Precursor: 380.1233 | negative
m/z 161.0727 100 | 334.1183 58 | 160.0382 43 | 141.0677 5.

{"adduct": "[M+HCOO]-", "neutral_mass": "335.1257", "formula": "C14H17F4N3O2", "fragments": "334.1183 C14H16F4N3O2-; 161.0727 C6H10FN2O2-; 160.0382 C7H5F3N-", "smiles": "O=C(NCCc1cccc(C(F)(F)F)n1)N1CC(F)CC1CO", "instrument": "Bruker timsTOF Pro 2", "collision_energy": "stepped 20/40/60 eV", "ccs": "181.3"}
